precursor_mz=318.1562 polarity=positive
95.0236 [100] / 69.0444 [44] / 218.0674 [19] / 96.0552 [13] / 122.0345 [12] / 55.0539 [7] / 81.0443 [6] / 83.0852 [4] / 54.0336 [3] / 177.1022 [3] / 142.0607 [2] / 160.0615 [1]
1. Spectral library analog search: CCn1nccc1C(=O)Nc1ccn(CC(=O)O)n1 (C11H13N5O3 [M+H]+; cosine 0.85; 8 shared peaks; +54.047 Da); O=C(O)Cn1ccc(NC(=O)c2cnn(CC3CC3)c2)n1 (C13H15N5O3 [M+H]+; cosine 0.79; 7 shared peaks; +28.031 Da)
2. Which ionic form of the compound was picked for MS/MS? [M+H]+
3. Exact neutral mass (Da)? 317.1488
4. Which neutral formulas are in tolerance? C15H19N5O3 (+0.4 ppm), C11H24FNO8 (+1.0 ppm), C15H27NO2S2 (+1.9 ppm); 17 CHNOPSFCl formulas within 5 ppm
5. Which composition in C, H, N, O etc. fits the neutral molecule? C15H19N5O3
6. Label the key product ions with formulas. 218.0674 C9H8N5O2+, 122.0345 C5H4N3O+, 96.0552 C4H6N3+, 95.0236 C4H3N2O+, 83.0852 C6H11+, 81.0443 C4H5N2+, 69.0444 C3H5N2+, 55.0539 C4H7+
7. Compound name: 2-[3-(1-cyclohexyl-1H-pyrazole-4-amido)-1H-pyrazol-1-yl]acetic acid
8. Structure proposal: O=C(O)Cn1ccc(NC(=O)c2cnn(C3CCCCC3)c2)n1
9. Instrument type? Orbitrap ID-X
10. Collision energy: NCE 60%
